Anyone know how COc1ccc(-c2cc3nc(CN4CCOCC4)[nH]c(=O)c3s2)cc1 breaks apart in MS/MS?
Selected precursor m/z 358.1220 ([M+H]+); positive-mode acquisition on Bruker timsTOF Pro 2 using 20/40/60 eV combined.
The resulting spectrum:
data = [(70.065, 0.06, "C4H8N+"), (72.081, 0.03, "C4H10N+"), (100.076, 1.00, "C5H10NO+"), (170.061, 0.04), (201.025, 0.02), (241.043, 0.04, "C13H9N2OS+"), (244.040, 0.08), (259.054, 0.03, "C13H11N2O2S+"), (271.054, 0.04, "C14H11N2O2S+"), (358.122, 0.88, "C18H20N3O3S+")]
Ion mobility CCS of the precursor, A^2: 189.8
